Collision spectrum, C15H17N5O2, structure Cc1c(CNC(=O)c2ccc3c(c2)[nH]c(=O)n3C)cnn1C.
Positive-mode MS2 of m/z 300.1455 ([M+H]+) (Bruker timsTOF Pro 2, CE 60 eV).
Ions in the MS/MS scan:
80.050[60]
82.066[22]
92.050[141]
97.076[35]
109.077[999]
119.061[315]
147.056[321]
175.051[84]
